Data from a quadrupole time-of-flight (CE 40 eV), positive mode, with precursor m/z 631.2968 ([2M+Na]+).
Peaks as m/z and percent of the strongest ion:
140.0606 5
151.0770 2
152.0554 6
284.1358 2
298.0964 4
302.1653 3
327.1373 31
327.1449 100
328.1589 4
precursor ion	C30H40N8NaO6+
formula	C15H20N4O3
rdbe	8
smiles	CCC(C)C(NC(N)=O)C(=O)Nc1ccc2oc(C)nc2c1
